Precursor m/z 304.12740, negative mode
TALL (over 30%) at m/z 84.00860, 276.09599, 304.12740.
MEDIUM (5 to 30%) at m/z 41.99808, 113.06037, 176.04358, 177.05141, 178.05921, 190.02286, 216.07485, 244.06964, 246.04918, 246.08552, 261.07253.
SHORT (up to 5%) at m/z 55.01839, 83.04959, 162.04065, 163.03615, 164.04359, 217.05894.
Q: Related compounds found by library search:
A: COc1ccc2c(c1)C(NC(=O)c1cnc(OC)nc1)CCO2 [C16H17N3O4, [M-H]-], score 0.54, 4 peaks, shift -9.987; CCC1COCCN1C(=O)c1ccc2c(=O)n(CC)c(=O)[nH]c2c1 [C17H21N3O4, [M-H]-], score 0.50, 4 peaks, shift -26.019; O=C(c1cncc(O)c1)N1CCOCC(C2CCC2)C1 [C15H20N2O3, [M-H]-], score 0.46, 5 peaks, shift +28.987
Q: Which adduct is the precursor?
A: [M-H]-
Q: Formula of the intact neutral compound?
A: C13H18F3N3O2
Q: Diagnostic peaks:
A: 41.99808 = cyanate
Q: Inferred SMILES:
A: COCC1(C(=O)Nc2c(C)c(C(F)(F)F)nn2C)CCC1
Q: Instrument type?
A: Orbitrap ID-X
Q: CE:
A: 45% (normalized)
